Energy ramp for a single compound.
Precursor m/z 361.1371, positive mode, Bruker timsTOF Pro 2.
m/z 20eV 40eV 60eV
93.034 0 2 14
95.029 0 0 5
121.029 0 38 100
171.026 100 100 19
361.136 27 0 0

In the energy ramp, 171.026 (C8H5F2O2+) starts as the base peak and 121.029 (C7H5O2+) ends as it.
{"adduct": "[M+H]+", "fragments": "171.026 C8H5F2O2+; 121.029 C7H5O2+; 93.034 C6H5O+", "formula": "C19H18F2N2O3", "smiles": "CN(C(=O)c1ccc(OC(F)F)cc1)C1CCN(c2ccccc2)C1=O", "name": "4-(difluoromethoxy)-N-methyl-N-(2-oxo-1-phenylpyrrolidin-3-yl)benzamide"}
